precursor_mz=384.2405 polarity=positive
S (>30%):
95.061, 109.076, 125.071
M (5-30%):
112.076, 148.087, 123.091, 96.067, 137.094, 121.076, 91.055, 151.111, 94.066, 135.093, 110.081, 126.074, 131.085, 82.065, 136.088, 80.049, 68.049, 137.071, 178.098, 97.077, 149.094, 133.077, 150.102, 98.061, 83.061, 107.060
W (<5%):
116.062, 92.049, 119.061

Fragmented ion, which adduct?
[M+H]+
Exact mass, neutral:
383.2321
Which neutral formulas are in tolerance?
C21H29N5O2 (+2.9 ppm), C16H30ClN9 (+5.1 ppm), C18H33N5O2S (-5.9 ppm); 35 CHNOPSFCl formulas within 10 ppm
Top-ranked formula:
C21H29N5O2
Q: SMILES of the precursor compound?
CN1CCOC(CNC(=O)NCC2CC2c2ccccc2)C1c1cnn(C)c1
Which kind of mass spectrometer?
Bruker timsTOF Pro 2
Energy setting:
60 eV
CCS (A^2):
188.4
